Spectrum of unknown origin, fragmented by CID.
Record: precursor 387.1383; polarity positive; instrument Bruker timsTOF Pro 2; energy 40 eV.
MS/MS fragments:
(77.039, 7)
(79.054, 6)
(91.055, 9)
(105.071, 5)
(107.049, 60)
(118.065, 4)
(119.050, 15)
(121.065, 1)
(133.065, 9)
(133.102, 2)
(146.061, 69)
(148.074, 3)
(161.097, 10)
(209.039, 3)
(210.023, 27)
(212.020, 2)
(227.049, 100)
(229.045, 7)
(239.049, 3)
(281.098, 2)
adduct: [M+H]+
formula: C20H22N2O4S
smiles: O=C1NCCc2ccc(S(=O)(=O)NCc3ccccc3OCC3CC3)cc21
